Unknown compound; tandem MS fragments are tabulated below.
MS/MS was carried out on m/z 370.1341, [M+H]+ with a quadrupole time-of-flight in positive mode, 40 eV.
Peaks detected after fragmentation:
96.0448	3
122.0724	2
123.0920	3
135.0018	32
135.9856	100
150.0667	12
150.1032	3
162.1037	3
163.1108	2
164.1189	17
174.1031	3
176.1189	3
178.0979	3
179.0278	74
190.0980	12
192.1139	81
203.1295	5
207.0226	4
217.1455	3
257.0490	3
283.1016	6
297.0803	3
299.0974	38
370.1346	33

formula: C18H19N5O2S
smiles: N#Cc1ccsc1C(=O)N1CCOC(c2ccnc(N3CCCC3)n2)C1
name: 2-{2-[2-(pyrrolidin-1-yl)pyrimidin-4-yl]morpholine-4-carbonyl}thiophene-3-carbonitrile
